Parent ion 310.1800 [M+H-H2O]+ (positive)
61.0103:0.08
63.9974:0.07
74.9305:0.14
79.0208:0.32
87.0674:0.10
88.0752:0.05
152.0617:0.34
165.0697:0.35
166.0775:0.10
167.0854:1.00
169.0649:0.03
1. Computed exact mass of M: 327.1834
2. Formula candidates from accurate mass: C20H25NO3 (-0.5 ppm), C12H29N3O5S (+1.5 ppm), C15H26ClN5O (+2.1 ppm), C14H26N5O2P (+2.7 ppm), C13H31ClN3O2P (-2.9 ppm); 15 CHNOPSFCl formulas within 5 ppm
3. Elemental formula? C20H25NO3
4. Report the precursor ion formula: C20H24NO2+
5. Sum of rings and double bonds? 9
6. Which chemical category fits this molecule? Benzenoids > Benzene and substituted derivatives > Diphenylmethanes
7. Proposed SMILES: CCN(CC)CCOC(=O)C(O)(c1ccccc1)c1ccccc1
8. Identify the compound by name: Benactyzine
9. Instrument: Orbitrap ID-X
10. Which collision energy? NCE 60%
